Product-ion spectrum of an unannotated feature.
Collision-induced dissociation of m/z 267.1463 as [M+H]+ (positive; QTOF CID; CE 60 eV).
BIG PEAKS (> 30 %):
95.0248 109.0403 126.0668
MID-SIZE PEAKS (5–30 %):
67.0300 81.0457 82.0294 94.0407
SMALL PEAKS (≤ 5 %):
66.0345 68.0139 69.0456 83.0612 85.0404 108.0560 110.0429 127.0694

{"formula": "C12H18N4O3", "groups": "methoxy; urea; pyrimidine", "smiles": "COc1nccc(NC(=O)NCC2CCOCC2)n1"}
